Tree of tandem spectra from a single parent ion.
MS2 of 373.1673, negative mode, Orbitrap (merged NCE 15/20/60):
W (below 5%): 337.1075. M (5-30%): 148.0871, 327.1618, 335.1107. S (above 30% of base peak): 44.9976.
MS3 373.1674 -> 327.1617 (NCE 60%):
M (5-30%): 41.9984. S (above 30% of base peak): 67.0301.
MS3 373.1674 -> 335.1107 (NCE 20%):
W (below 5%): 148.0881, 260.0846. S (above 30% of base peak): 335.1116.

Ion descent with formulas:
C19H22FN4O3- -(CH2O2)-> C18H20FN4O-
Which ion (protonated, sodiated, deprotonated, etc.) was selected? [M+HCOO]-. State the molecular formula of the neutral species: C18H21FN4O. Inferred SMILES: O=C(NCc1ccc(F)cc1)N1C2CCC1CC(n1cccn1)C2.
